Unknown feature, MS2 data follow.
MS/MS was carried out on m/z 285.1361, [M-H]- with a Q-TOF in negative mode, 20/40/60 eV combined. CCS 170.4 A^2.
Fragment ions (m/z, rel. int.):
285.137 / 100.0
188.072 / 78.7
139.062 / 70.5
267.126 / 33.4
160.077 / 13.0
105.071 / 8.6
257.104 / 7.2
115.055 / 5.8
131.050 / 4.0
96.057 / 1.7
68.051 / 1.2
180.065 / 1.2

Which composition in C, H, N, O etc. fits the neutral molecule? C15H18N4O2. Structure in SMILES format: c1(C(=O)NCC2(O)Cc3ccccc3C2)cnnn1CC.
